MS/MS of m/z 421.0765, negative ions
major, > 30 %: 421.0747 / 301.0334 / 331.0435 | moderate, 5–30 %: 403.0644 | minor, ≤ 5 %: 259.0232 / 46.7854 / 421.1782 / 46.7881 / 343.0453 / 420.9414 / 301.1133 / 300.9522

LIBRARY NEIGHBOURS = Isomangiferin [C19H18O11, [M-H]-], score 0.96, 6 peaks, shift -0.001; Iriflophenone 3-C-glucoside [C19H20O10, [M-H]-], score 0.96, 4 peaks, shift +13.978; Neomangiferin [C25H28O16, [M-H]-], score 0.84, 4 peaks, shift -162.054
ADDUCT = [M-H]-
NEUTRAL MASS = 422.0849
FORMULA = C19H18O11
FRAGMENTS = 403.0644 C19H15O10-, 331.0435 C16H11O8-, 301.0334 C15H9O7-
CLASS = 1-benzopyrans
SMILES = O=c1c2cc(O)c(O)cc2oc2cc(O)c(C3OC(CO)C(O)C(O)C3O)c(O)c12
NAME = Mangiferin
REPORTED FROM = Mangifera indica, Salacia reticulata, Hypericum sampsonii, among others
INSTRUMENT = Orbitrap ID-X
COLLISION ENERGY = 20% (normalized)
